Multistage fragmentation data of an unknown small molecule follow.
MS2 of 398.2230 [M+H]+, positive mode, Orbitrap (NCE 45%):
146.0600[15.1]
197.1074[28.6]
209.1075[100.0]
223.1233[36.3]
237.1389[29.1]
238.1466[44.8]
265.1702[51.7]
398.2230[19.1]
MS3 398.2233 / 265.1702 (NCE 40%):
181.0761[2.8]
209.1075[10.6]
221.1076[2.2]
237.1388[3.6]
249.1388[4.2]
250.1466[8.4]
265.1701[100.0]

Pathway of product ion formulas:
C26H28N3O+, minus C8H7NO gives C18H21N2+
What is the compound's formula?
C26H27N3O
Which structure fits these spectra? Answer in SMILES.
CC1(C)CCN(CCOc2ccc3[nH]ccc3c2)c2ccc(-c3cccnc3)cc21
What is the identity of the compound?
STAT5-IN-2
